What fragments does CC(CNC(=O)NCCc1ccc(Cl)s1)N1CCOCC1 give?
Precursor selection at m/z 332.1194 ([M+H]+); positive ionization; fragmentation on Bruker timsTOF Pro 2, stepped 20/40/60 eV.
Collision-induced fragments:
332.120 ... 999 [C14H23ClN3O2S+]; 245.051 ... 869 [C10H14ClN2OS+]; 171.113 ... 525 [C8H15N2O2+]; 145.134 ... 326 [C7H17N2O+]; 144.988 ... 809 [C6H6ClS+]; 128.107 ... 396 [C7H14NO+]
